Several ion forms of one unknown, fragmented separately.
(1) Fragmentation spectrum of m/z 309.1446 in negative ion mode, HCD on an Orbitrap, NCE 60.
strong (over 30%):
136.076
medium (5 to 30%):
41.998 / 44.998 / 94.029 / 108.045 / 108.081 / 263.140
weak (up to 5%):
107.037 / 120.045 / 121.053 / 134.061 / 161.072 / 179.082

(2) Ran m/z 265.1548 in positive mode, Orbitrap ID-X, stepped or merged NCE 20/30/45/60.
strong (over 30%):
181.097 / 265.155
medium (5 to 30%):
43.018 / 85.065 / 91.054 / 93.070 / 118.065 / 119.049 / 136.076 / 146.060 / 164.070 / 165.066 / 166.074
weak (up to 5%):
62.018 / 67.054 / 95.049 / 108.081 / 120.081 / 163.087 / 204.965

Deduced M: 264.1464 from 309.1446 as [M+HCOO]-; 264.1475 from 265.1548 as [M+H]+.
- What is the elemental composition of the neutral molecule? C14H20N2O3
- Fragment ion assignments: from the [M+HCOO]- precursor, 263.140 C14H19N2O3-; 136.076 C8H10NO-; 108.081 C7H10N-; 94.029 C5H4NO-; 41.998 CNO-
- Structure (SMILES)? CC(C)c1cc(C(=O)NC2(C)CCOC2)cc(=O)[nH]1
